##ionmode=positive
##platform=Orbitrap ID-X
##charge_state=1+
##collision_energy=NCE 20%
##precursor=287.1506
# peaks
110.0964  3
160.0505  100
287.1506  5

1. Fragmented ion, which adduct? [M+H]+
2. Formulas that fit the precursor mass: C15H18N4O2 (+1.2 ppm), C10H21F3N4S (-2.0 ppm), C9H24Cl2N6 (-2.2 ppm); 11 CHNOPSFCl formulas within 5 ppm
3. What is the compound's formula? C15H18N4O2
4. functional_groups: amide, pyridine, pyrazole
5. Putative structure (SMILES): CC1(C)OCC2CC21NC(=O)c1cnn2ccc(N)cc12
